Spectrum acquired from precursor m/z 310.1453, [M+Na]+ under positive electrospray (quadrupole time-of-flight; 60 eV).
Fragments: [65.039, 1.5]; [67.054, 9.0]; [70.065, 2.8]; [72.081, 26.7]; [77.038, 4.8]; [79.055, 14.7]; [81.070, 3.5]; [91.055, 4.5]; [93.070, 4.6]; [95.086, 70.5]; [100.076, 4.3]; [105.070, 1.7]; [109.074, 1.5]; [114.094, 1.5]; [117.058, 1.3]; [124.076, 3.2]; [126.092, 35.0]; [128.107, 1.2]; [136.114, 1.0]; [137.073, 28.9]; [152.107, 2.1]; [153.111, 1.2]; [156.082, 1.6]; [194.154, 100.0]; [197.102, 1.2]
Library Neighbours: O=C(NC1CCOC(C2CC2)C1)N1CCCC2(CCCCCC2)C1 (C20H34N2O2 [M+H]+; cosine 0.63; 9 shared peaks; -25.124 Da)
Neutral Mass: 287.1555
Candidate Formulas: C12H19F2N5O (+1.1 ppm), C14H25NO3S (+2.0 ppm), C10H24F2N3O2P (-4.7 ppm); 11 CHNOPSFCl formulas within 10 ppm
Formula: C14H25NO3S
Fragments: 194.154 C12H20NO+, 126.092 C7H12NO+, 95.086 C7H11+, 93.070 C7H9+, 79.055 C6H7+, 77.038 C6H5+, 72.081 C4H10N+, 67.054 C5H7+
Rdbe: 3
Smiles: CCS(=O)(=O)CC(C)N(C)C(=O)C1CC2CCC1C2
